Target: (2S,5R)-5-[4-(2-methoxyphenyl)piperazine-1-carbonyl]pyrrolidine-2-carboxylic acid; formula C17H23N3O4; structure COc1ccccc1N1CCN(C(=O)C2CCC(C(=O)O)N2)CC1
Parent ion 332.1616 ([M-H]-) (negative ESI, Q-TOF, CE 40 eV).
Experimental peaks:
big peaks (above 30% of base peak): 191.120 [C11H15N2O-],134.061 [C8H8NO-],272.105 [C14H14N3O3-],112.041 [C5H6NO2-]
mid-size peaks (5-30%): 177.104 [C10H13N2O-],112.005 [C4H2NO3-],231.114 [C13H15N2O2-],139.051 [C6H7N2O2-],332.162 [C17H22N3O4-],96.046 [C5H6NO-],107.038 [C6H5NO-],148.078 [C9H10NO-]
CCS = 184.7
